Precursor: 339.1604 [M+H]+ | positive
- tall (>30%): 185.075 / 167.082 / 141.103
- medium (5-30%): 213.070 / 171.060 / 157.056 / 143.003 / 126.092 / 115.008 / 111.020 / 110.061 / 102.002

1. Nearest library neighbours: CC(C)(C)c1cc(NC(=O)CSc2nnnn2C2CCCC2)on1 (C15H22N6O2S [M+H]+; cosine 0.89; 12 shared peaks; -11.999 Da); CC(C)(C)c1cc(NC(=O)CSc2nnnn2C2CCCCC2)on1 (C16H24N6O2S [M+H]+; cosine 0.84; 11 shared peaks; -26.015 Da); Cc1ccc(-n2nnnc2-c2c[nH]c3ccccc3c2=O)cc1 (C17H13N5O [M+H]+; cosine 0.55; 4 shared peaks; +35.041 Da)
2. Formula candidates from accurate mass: C14H28ClN2O3P (+1.5 ppm), C14H22N6O2S (+1.9 ppm), C19H27FS2 (-2.1 ppm), C19H19FN4O (-3.4 ppm), C14H27FN2O2S2 (+9.8 ppm); 52 CHNOPSFCl formulas within 10 ppm
3. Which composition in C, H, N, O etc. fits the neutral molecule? C14H22N6O2S
4. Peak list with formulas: 185.075 C8H13N2OS+, 167.082 C8H11N2O2+, 141.103 C7H13N2O+
5. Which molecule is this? N-(3-tert-butyl-1,2-oxazol-5-yl)-2-{[1-(2-methylpropyl)-1H-1,2,3,4-tetrazol-5-yl]sulfanyl}acetamide
6. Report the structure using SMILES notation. CC(C)Cn1nnnc1SCC(=O)Nc1cc(C(C)(C)C)no1
7. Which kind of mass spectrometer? Bruker timsTOF Pro 2
8. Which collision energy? 40 eV
9. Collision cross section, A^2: 187.7
